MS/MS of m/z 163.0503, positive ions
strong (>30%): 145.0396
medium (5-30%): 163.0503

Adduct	[M+H]+
Neutral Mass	162.0429
Formula	C8H6N2O2
Neutral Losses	H2O (water) to 145.0396
Name	pyrrolo[1,2-b]pyridazine-7-carboxylic acid
Smiles	O=C(O)c1ccc2cccnn12
Instrument	Orbitrap ID-X
Collision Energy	NCE 20
